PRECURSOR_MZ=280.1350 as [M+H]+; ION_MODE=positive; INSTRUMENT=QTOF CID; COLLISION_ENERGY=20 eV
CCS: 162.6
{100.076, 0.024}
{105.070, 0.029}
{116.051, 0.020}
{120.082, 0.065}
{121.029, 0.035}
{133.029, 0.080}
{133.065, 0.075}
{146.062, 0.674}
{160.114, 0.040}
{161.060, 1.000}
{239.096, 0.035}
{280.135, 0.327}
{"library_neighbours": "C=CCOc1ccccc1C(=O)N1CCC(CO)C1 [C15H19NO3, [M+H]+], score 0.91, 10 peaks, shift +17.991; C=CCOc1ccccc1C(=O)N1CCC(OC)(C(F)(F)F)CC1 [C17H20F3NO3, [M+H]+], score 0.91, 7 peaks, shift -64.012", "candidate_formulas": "C15H18FNO3 (+2.3 ppm), C11H17N7S (+4.0 ppm), C13H15F2N5 (-6.6 ppm), C10H21N3O4S (+8.8 ppm), C13H18ClN5 (+9.5 ppm); 18 CHNOPSFCl formulas within 10 ppm", "formula": "C15H18FNO3", "precursor_ion": "C15H19FNO3+", "fragments": "161.060 C10H9O2+, 146.062 C6H9FNO2+, 133.065 C9H9O+, 121.029 C7H5O2+, 120.082 C5H11FNO+", "smiles": "C=CCOc1ccccc1C(=O)N1CCC(F)(CO)C1"}
